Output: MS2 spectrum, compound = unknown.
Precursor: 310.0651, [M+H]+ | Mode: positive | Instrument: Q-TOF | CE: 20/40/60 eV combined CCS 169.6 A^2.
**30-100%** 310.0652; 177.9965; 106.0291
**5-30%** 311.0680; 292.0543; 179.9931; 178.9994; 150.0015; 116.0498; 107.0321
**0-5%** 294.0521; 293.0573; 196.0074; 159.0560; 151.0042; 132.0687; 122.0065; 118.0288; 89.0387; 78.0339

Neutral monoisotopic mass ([M+H]+): 310.0651 - 1.0073 = 309.0578 Da
65 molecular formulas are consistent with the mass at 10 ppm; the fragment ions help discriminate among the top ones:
C8H13ClFN7OS +1.1 ppm, 86%
C10H10F3N3O5 +1.8 ppm, 85%
C16H11N3O2S +2.0 ppm, 86%
C11H12ClN7S +4.8 ppm, 84%
Same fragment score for C16H11N3O2S and C8H13ClFN7OS; reported formula C16H11N3O2S (error +2.0 ppm, RDBE 13).
Subformula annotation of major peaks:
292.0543 C16H10N3OS+, loss of water (H2O)
177.9965 C8H4NO2S+, loss of C8H8N2
150.0015 C7H4NOS+, loss of C9H8N2O
122.0065 C6H4NS+, loss of C10H8N2O2
116.0498 C8H6N+, loss of C8H6N2O2S
Substructure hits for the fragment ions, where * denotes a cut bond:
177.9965 *C(=O)c1csc(-c2ccco2)n1
150.0015 *c1csc(-c2ccco2)n1
116.0498 *c1cccc2[nH]ccc12
These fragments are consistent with 2-(furan-2-yl)-N-(1H-indol-4-yl)-1,3-thiazole-4-carboxamide, C16H11N3O2S (O=C(Nc1cccc2[nH]ccc12)c1csc(-c2ccco2)n1).
